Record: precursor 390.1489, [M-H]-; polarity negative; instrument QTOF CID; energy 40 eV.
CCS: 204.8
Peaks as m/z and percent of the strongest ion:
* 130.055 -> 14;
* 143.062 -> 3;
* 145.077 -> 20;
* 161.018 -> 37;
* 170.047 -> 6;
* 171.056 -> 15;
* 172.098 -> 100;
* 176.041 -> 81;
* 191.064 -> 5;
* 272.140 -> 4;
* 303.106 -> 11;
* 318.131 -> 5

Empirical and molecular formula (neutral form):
C19H25N3O4S
Exam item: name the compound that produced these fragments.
3-(2-{2-[(methylsulfanyl)methyl]-1H-1,3-benzodiazol-1-yl}-N-(oxan-4-yl)acetamido)propanoic acid
Enter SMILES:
CSCc1nc2ccccc2n1CC(=O)N(CCC(=O)O)C1CCOCC1
